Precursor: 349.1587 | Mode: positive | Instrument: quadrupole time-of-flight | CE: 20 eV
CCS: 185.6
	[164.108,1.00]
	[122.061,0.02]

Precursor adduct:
[M+H]+
What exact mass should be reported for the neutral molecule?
348.1508
Proposed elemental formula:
C18H24N2O3S
IHD?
8
What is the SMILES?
Cc1cc(C(=O)NCCS(=O)(=O)c2ccccc2)c(C)n1C(C)C
Library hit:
N-[2-(benzenesulfonyl)ethyl]-2,5-dimethyl-1-(propan-2-yl)-1H-pyrrole-3-carboxamide
